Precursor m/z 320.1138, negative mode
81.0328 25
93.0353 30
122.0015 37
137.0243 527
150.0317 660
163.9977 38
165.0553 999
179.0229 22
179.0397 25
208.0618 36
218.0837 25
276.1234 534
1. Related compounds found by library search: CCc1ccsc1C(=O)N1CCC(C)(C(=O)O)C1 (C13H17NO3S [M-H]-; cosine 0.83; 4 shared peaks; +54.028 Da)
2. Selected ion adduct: [M-H]-
3. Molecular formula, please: C16H19NO6
4. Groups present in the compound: carboxylic acid; amide; methoxy; benzene ring; piperidine
5. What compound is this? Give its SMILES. COc1cc(C(=O)N2CCCC(C(=O)O)C2)cc2c1OCCO2
6. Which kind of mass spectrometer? Bruker timsTOF Pro 2
7. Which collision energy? 40 eV
8. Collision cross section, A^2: 188.7
